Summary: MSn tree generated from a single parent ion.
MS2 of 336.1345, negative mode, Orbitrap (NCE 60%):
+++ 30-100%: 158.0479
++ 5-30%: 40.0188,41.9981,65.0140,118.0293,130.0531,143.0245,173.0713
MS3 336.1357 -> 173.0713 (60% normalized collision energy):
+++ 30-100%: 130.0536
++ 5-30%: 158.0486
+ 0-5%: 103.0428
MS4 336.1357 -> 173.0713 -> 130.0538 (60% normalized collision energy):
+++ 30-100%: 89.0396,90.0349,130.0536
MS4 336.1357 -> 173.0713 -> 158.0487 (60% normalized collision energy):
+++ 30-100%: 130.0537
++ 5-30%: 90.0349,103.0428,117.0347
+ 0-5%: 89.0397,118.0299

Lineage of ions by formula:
C19H18N3O3- -(C9H9NO2)-> C10H9N2O- -(C2H3O)-> C8H6N2-
C19H18N3O3- -(C9H9NO2)-> C10H9N2O- -(CH3)-> C9H6N2O-
adduct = [M-H]-
formula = C19H19N3O3
smiles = COc1cccc(-c2cc(C(=O)Nc3cc(CO)ccc3C)[nH]n2)c1
